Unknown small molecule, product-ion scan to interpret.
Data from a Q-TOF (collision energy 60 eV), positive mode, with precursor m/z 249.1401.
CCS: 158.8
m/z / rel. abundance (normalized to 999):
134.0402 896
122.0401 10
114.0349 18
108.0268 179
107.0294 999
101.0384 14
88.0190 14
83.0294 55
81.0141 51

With [M+H]+ as the ion type, we get M = 249.1401 - 1.0073 = 248.1328.
Even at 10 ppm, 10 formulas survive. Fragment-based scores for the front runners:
C14H17FN2O +1.3 ppm, 92%
C11H18F2N2O2 -3.3 ppm, 12%
C7H14F2N8 +7.6 ppm, 46%
C9H20N4O2S +8.6 ppm, 88%
Formula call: C14H17FN2O | +1.3 ppm | RDBE 7
Here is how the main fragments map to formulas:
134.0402 C8H5FN+, loss of C6H13NO
107.0294 C7H4F+, loss of C7H14N2O
Candidate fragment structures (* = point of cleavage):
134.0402 *Cc1cc(C#N)ccc1F
107.0294 *Cc1cc(*)ccc1F
Spectrum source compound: CC1(C)COCCN1Cc1cc(C#N)ccc1F, C14H17FN2O.
